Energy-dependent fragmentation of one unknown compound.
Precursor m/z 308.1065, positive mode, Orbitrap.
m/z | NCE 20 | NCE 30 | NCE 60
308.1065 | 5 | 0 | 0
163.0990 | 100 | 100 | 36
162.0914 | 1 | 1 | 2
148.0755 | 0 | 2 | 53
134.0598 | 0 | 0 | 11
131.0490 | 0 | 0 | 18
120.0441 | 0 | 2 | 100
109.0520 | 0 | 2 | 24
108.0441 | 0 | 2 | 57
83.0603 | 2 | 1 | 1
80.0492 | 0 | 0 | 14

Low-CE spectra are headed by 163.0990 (C10H13NO+); high-CE spectra are headed by 120.0441 (C7H6NO+).
Adduct	[M+H]+
Fragments	163.0990 C10H13NO+, 148.0755 C9H10NO+, 134.0598 C8H8NO+, 131.0490 C9H7O+, 120.0441 C7H6NO+, 109.0520 C6H7NO+, 108.0441 C6H6NO+, 80.0492 C5H6N+
Formula	C14H17N3O3S
Smiles	CCC1CN(S(=O)(=O)c2cn(C)cn2)c2ccccc2O1
